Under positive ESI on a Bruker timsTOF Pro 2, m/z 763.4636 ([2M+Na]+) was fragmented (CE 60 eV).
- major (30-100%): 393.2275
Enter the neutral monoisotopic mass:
370.2369
Which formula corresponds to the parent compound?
C21H30N4O2
